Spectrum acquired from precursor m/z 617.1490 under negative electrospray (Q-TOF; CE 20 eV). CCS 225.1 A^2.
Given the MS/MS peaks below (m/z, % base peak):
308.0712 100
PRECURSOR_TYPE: [2M-H]-. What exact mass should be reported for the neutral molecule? 309.0783. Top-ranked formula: C13H15N3O4S. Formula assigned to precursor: C26H29N6O8S2-. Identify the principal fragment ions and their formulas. 308.0712 C13H14N3O4S-.
